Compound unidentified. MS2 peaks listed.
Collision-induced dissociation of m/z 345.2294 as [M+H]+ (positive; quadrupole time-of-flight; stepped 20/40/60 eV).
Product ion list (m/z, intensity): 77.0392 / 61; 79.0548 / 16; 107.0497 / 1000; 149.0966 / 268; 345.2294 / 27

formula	C19H28N4O2
smiles	Cc1nnc(C2CC(O)C(CNCc3ccc(OC(C)C)cc3)C2)[nH]1
